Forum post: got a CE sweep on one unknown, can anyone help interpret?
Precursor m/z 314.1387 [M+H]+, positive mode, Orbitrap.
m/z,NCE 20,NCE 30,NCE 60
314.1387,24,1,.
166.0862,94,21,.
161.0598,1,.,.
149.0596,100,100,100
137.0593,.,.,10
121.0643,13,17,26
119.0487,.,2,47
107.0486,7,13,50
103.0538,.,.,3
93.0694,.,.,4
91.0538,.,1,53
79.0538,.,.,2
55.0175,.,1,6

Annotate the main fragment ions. 166.0862 C9H12NO2+, 149.0596 C9H9O2+, 137.0593 C8H9O2+, 121.0643 C8H9O+, 119.0487 C8H7O+, 107.0486 C7H7O+, 91.0538 C7H7+
MolecularFormula: C18H19NO4
Report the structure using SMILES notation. O=C(NCCc1ccc2c(c1)OCO2)c1ccccc1CCO
Exam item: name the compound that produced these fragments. N-[2-(1,3-benzodioxol-5-yl)ethyl]-2-(2-hydroxyethyl)benzamide
